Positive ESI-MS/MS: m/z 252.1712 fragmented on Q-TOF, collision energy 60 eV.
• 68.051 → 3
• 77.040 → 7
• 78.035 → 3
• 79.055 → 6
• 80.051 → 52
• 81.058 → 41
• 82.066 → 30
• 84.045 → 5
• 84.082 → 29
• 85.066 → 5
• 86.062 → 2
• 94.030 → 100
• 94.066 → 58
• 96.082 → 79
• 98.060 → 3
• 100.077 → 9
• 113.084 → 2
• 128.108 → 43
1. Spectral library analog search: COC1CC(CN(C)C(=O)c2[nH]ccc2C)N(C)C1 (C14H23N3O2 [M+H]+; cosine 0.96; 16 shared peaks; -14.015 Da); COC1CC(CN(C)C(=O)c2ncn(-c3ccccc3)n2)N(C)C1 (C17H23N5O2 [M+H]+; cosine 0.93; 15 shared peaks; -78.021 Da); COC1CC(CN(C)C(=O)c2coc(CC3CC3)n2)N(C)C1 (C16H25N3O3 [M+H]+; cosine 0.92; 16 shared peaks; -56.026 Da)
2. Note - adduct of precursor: [M+H]+
3. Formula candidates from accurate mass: C13H21N3O2 (+2.2 ppm), C11H26NO3P (-4.4 ppm), C12H26ClNO2 (-5.1 ppm), C8H22ClN7 (+5.6 ppm); 5 CHNOPSFCl formulas within 10 ppm
4. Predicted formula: C13H21N3O2
5. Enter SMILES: COC1CC(CN(C)C(=O)c2ccc[nH]2)N(C)C1
